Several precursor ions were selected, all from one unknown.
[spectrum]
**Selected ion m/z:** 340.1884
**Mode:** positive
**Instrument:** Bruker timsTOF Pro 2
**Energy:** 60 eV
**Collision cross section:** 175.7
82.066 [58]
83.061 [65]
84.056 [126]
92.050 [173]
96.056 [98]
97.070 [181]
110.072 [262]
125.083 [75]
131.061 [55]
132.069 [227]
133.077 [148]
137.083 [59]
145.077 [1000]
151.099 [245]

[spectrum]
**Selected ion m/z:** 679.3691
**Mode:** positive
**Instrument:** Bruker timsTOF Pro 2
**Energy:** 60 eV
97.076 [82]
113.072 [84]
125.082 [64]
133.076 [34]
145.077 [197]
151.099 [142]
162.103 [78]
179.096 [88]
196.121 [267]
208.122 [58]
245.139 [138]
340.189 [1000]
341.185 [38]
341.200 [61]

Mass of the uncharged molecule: 339.1811 from 340.1884 as [M+H]+; 339.1809 from 679.3691 as [2M+H]+.
FORMULA	C17H21N7O
FRAGMENTS	from the [2M+H]+ precursor, 340.189 C17H22N7O+, 245.139 C13H17N4O+, 196.121 C8H14N5O+, 151.099 C7H11N4+, 145.077 C9H9N2+
SMILES	c1(CCNC(=O)C2Cn3c(C)nnc3CN2C)nc2ccccc2[nH]1
NAME	N-[2-(1H-1,3-benzodiazol-2-yl)ethyl]-3,7-dimethyl-5H,6H,7H,8H-[1,2,4]triazolo[4,3-a]pyrazine-6-carboxamide
